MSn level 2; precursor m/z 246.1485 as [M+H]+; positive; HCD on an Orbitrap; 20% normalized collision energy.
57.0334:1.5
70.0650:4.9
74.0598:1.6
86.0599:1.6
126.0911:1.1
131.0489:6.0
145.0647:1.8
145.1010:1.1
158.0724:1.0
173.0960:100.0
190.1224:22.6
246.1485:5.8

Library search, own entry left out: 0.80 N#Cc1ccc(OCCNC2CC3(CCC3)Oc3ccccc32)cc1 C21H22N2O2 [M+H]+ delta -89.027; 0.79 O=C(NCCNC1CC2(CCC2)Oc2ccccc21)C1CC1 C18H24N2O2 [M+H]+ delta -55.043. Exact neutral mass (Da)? 245.1416. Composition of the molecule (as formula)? C15H19NO2. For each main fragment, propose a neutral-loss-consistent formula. 190.1224 C12H16NO+, 173.0960 C12H13O+, 131.0489 C9H7O+, 70.0650 C4H8N+. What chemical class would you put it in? Organoheterocyclic compounds > Coumarans. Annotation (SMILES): CCC(=O)NCC1CC1c1cccc2c1CCO2. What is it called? Tasimelteon.
